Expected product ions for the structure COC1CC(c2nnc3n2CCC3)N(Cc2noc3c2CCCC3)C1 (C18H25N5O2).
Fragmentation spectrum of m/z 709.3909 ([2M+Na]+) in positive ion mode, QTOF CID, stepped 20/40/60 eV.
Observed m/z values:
110.072 37 C5H8N3+
189.114 30 C10H13N4+
221.140 242 C11H17N4O+
243.122 57 C11H16N4NaO+
366.191 999 C18H25N5NaO2+
